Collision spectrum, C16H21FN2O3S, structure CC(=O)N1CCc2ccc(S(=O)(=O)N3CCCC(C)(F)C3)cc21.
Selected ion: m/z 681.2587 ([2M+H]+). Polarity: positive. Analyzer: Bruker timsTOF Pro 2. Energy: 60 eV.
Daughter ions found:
strong (>30%): 160.076 [C10H10NO+]
medium (5-30%): 224.038 [C10H10NO3S+] 97.089 [C6H11N+] 96.081 [C6H10N+] 133.066 118.065 [C8H8N+] 208.042 [C10H10NO2S+] 257.165 116.088 [C6H11FN+]
weak (<5%): 98.096 [C6H12N+]
